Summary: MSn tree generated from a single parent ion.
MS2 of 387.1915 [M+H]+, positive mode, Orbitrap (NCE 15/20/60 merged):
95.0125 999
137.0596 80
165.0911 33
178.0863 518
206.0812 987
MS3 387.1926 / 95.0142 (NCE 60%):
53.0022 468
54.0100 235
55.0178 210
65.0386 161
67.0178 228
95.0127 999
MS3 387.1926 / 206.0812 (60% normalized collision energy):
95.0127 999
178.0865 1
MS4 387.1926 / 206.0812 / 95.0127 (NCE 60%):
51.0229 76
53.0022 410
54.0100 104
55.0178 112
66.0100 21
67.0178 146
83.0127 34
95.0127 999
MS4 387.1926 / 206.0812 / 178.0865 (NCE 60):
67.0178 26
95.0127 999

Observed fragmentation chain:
C21H27N2O5+, minus C10H15NO2 gives C11H12NO3+, minus C6H9NO gives C5H3O2+
C21H27N2O5+, minus C10H15NO2 gives C11H12NO3+, minus CO gives C10H12NO2+
Formula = C21H26N2O5
Smiles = CCOc1ccc(CNC(=O)C2CCCCN2C(=O)c2ccco2)cc1OC
